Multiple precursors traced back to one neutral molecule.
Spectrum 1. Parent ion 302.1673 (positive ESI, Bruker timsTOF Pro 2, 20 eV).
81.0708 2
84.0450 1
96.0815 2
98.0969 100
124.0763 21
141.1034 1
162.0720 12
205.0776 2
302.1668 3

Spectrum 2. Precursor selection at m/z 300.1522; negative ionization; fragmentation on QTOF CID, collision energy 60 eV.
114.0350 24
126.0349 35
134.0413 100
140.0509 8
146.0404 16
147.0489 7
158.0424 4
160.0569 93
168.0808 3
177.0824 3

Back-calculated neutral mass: 301.1600 from 302.1673 as [M+H]+, 301.1595 from 300.1522 as [M-H]-.
formula	C17H20FN3O
fragments	from the [M+H]+ precursor, 162.0720 C10H9FN+, 124.0763 C7H10NO+, 98.0969 C6H12N+
name	3-cyclopropyl-1-[2-(5-fluoro-1H-indol-3-yl)ethyl]-3-(prop-2-en-1-yl)urea
smiles	C=CCN(C(=O)NCCc1c[nH]c2ccc(F)cc12)C1CC1
